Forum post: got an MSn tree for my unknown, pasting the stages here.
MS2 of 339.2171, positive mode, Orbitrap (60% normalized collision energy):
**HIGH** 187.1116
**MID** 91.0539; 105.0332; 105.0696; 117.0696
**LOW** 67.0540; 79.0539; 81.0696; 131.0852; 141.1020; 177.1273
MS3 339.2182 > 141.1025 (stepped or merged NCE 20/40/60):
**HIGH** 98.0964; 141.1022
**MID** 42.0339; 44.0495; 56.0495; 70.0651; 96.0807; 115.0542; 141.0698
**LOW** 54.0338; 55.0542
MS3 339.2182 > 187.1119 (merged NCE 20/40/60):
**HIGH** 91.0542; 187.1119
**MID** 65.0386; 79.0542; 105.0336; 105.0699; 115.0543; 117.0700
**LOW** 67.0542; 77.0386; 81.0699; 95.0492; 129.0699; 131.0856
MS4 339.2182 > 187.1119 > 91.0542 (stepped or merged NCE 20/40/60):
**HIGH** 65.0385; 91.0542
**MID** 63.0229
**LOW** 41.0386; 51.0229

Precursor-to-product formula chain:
C20H27N4O+ -(C7H12N4)-> C13H15O+ -(C6H8O)-> C7H7+
ADDUCT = [M+H]+
FORMULA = C20H26N4O
SMILES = O=C(c1ccc(C2CCCCC2)cc1)N1CCCC(n2ccnn2)C1
